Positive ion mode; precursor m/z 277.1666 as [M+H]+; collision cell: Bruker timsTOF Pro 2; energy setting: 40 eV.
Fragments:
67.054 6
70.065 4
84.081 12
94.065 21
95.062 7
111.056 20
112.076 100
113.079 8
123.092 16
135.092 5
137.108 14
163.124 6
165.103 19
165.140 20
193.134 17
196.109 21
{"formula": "C14H20N4O2", "smiles": "C1(C)CN(CC2(C#N)CCC2)CC(c2nnc(C)o2)O1"}
